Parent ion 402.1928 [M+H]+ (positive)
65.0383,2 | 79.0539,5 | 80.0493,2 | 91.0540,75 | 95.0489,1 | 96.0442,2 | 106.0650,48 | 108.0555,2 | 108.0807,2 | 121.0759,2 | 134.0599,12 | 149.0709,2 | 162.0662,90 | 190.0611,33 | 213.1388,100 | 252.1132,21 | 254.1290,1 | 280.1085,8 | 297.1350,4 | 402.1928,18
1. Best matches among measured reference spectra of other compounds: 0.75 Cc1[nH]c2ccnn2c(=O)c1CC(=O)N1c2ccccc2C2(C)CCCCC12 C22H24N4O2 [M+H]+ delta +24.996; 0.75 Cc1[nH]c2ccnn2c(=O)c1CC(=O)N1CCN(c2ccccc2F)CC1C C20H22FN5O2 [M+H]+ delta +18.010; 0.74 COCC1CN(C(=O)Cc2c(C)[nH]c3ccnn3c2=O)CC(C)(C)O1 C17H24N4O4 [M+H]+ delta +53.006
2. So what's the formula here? C23H23N5O2
3. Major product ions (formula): 280.1085 C16H14N3O2+, 213.1388 C14H17N2+, 190.0611 C9H8N3O2+, 162.0662 C8H8N3O+, 134.0599 C8H8NO+, 106.0650 C7H8N+, 91.0540 C7H7+, 79.0539 C6H7+
4. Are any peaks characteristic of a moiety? 91.0540 = benzyl/tropylium
5. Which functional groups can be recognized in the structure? amide; benzene ring; pyridine; pyrazole; pyrimidine
6. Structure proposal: Cc1nc2cc[nH]n2c(=O)c1CC(=O)N(Cc1ccccc1)C(C)c1ccccn1
7. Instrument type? Orbitrap ID-X
8. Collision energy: merged NCE 20/30/60
